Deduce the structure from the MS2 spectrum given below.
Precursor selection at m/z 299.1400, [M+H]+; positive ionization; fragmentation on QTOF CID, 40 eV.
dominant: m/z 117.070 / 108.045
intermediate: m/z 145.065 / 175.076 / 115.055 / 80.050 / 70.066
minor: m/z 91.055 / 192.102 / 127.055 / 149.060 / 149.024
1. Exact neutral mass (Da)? 298.1317
2. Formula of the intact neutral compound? C17H18N2O3
3. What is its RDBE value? 10
4. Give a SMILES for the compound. N1(C(=O)c2[nH]ccc2C)CCCC1c1ccc2c(c1)OCO2
